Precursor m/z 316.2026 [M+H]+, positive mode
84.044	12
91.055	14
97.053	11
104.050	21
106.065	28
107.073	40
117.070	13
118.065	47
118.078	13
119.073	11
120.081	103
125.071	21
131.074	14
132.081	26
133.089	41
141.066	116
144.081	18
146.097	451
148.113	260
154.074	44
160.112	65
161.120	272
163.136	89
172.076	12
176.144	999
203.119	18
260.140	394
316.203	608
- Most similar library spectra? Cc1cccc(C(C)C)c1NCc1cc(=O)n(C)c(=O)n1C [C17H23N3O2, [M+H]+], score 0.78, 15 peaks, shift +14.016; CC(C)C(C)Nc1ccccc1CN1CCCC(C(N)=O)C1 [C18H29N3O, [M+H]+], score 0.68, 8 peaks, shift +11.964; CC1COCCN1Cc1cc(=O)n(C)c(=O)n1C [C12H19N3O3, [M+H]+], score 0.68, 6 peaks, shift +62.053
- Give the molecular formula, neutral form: C18H25N3O2
- Exercise: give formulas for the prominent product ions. 260.140 C14H18N3O2+; 176.144 C12H18N+; 146.097 C10H12N+
- Groups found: aniline nitrogen; benzene ring; pyrimidine
- What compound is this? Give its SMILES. CN(Cc1cc(=O)n(C)c(=O)n1C)c1ccc(C(C)(C)C)cc1
- Instrument: Bruker timsTOF Pro 2
- Which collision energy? stepped 20/40/60 eV
- Collision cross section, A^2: 184.3
